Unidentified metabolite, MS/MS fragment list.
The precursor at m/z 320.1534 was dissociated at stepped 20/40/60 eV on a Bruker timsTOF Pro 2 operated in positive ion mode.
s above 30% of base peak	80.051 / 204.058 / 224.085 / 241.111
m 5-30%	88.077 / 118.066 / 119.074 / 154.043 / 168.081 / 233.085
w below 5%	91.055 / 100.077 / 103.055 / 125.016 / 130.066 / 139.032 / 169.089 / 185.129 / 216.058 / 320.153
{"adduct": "[M+H]+", "formula": "C17H22ClN3O", "smiles": "c1[nH]ccc1CNCC(c1cccc(Cl)c1)N1CCOCC1"}
